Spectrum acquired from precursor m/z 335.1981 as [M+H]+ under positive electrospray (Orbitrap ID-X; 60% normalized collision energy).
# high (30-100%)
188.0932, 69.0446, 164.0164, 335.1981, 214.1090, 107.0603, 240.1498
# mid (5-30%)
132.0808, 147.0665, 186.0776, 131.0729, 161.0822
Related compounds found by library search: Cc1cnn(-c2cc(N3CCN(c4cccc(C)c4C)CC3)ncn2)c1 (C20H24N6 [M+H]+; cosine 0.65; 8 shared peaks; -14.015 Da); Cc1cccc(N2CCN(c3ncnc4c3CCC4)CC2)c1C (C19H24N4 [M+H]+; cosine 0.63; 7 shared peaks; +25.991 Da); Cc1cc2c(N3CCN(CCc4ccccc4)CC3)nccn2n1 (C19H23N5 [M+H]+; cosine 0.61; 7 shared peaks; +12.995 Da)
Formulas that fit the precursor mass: C19H22N6 (+0.7 ppm), C18H32ClFS (+3.3 ppm), C18H26F4O (-3.5 ppm); 14 CHNOPSFCl formulas within 5 ppm
What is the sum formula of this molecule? C19H22N6
Precursor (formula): C19H23N6+
What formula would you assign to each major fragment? 214.1090 C11H12N5+; 188.0932 C9H10N5+; 186.0776 C9H8N5+; 161.0822 C8H9N4+; 147.0665 C7H7N4+; 132.0808 C9H10N+; 131.0729 C9H9N+; 69.0446 C3H5N2+
Name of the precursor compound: 4-[4-(2,5-dimethylphenyl)piperazin-1-yl]-6-(1H-imidazol-1-yl)pyrimidine
SMILES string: Cc1ccc(C)c(N2CCN(c3cc(-n4ccnc4)ncn3)CC2)c1
